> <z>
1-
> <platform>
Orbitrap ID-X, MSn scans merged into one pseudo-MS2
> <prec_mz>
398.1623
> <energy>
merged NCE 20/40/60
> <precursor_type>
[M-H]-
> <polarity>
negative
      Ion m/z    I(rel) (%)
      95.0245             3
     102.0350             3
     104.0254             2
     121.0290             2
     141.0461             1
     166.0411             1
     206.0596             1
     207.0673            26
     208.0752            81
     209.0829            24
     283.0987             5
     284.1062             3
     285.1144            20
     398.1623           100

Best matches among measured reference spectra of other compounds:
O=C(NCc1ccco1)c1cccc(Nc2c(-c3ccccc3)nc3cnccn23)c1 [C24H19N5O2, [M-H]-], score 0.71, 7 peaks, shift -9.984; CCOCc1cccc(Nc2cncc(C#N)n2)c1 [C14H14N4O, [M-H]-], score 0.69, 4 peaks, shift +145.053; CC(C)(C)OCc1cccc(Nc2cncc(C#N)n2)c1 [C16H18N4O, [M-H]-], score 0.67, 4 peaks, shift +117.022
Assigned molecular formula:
C23H21N5O2
What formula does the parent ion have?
C23H20N5O2-
Resolved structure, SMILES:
O=C(c1cccc(Nc2c(-c3ccccc3)nc3cnccn23)c1)N1CCOCC1
What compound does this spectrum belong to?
N-[3-(MORPHOLINE-4-CARBONYL)PHENYL]-2-PHENYLIMIDAZO[1,2-A]PYRAZIN-3-AMINE
